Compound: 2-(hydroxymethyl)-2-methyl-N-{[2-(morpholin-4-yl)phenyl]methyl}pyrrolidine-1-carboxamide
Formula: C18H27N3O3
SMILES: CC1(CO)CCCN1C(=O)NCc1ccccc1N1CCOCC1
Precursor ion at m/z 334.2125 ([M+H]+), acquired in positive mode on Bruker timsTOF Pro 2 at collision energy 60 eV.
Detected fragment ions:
mass=91.0556;height=40 (C7H7+),mass=98.0976;height=31 (C6H12N+)
mass=99.0815;height=6 (C6H11O+),mass=105.0707;height=7
mass=117.0580;height=29 (C8H7N+),mass=118.0661;height=100 (C8H8N+)
mass=120.0819;height=48 (C8H10N+),mass=130.0660;height=24 (C9H8N+)
mass=131.0736;height=34 (C9H9N+),mass=132.0812;height=28 (C9H10N+)
mass=133.0888;height=17 (C9H11N+),mass=134.0967;height=8 (C9H12N+)
mass=142.0871;height=21 (C7H12NO2+),mass=146.0973;height=61 (C10H12N+)
mass=148.1129;height=58 (C10H14N+),mass=176.1077;height=43 (C11H14NO+)
